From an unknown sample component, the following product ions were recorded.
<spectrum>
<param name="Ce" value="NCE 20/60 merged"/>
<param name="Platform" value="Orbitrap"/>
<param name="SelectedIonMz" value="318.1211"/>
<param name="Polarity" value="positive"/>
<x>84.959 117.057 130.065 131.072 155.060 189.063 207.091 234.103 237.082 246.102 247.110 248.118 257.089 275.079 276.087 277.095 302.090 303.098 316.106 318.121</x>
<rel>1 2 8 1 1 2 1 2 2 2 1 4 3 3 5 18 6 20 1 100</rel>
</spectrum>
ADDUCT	[M+H]+
FORMULA	C17H14F3N3
SMILES	FC(F)(F)c1c2c(nc3c(-c4ccccc4)c(C)nn13)CCC2
